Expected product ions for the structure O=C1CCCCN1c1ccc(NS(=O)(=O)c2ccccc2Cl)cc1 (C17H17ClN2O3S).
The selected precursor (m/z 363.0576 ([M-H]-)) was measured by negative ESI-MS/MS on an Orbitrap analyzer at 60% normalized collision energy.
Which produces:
Dominant: 189.103 188.095 180.069 299.095
Intermediate: 244.031 174.962 105.046 263.119
